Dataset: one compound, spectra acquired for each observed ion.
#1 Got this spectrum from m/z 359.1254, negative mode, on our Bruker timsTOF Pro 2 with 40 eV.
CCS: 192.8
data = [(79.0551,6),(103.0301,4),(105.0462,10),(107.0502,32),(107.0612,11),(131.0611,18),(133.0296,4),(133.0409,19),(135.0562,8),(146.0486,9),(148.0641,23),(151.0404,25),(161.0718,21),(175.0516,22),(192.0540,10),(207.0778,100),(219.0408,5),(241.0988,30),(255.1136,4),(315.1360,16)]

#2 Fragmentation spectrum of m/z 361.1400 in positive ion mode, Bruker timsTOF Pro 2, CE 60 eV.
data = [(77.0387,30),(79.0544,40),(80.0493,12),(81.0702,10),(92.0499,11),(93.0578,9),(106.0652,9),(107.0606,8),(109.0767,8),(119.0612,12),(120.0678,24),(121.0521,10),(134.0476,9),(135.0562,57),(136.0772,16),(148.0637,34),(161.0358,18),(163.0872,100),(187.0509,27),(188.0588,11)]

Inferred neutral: 360.1327 from 359.1254 as [M-H]-, 360.1327 from 361.1400 as [M+H]+
- Empirical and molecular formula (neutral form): C18H20N2O6
- Main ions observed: from the [M+H]+ precursor, 163.0872 C9H11N2O+; 148.0637 C8H8N2O+; 135.0562 C7H7N2O+; 79.0544 C6H7+; 77.0387 C6H5+
- Best-matching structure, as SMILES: C(=O)(O)C1CC=CCC1C(=O)Nc1ccc(N2CCOC2=O)c(OC)c1
- Name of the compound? 6-{[3-methoxy-4-(2-oxo-1,3-oxazolidin-3-yl)phenyl]carbamoyl}cyclohex-3-ene-1-carboxylic acid
